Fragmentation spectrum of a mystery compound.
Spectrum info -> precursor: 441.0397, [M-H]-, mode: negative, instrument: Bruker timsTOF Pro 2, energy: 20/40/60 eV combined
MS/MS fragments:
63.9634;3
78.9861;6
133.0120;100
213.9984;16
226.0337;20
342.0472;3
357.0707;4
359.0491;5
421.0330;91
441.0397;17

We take [M-H]-, so the intact neutral weighs 441.0397 + 1.0073 = 442.0470 Da.
382 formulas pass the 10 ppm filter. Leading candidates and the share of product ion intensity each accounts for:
C12H15F5N2O8S +0.1 ppm, 100%
C18H16F2N2O5S2 +0.2 ppm, 100%
C16H10F4N6O3S -0.3 ppm, 100%
C21H15FN2O4S2 +2.8 ppm, 100%
Peak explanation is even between C21H15FN2O4S2 and C12H15F5N2O8S. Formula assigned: C21H15FN2O4S2 (+2.8 ppm, RDBE 15).
Here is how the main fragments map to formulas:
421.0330 C21H13N2O4S2-, loss of hydrogen fluoride (FH)
226.0337 C13H8NOS-, loss of C8H6FNO3S
213.9984 C8H5FNO3S-, loss of C13H9NOS
78.9861 CH3O2S-, loss of C20H11FN2O2S
63.9634 O2S-, loss of C21H14FN2O2S
Answer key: N-(2-fluoro-5-methanesulfonylphenyl)-2-(furan-2-yl)-4-phenyl-1,3-thiazole-5-carboxamide (C21H15FN2O4S2); SMILES c1coc(-c2nc(-c3ccccc3)c(C(=O)Nc3cc(S(C)(=O)=O)ccc3F)s2)c1
